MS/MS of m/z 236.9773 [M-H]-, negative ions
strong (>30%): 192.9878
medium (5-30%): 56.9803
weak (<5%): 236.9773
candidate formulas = C7H5F3N2S2 (-0.2 ppm), C6H8Cl2N4S (-0.4 ppm), C5H7F4O2PS (+2.2 ppm), C6HF3N2O5 (+3.4 ppm), C11H7ClO2S (-4.0 ppm); 11 CHNOPSFCl formulas within 5 ppm
formula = C11H7ClO2S
precursor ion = C11H6ClO2S-
fragments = 192.9878 C10H6ClS-
smiles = c1cc(Cl)ccc1-c1ccc(C(=O)O)s1
name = 5-(4-Chlorophenyl)thiophene-2-carboxylic acid
instrument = Orbitrap ID-X
collision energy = 20% (normalized)
